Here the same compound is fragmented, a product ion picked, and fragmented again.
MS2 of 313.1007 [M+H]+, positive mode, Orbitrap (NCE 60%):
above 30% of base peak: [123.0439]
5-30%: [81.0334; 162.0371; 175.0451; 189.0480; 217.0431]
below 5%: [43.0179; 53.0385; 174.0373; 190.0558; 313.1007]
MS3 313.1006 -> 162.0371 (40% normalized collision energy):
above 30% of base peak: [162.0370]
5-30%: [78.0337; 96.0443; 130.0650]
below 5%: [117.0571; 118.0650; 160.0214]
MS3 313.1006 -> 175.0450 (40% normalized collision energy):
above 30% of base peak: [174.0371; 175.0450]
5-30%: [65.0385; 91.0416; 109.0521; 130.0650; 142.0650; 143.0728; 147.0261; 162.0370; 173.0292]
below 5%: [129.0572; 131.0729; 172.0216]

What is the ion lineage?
C17H17N2O2S+ -(C8H9NO2)-> C9H8NS+
C17H17N2O2S+ -(C7H8NO2)-> C10H9NS+
- Which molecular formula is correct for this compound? C17H16N2O2S
- Canonical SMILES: Cc1cc(C(=O)NCc2ccnc(-c3ccsc3)c2)c(C)o1
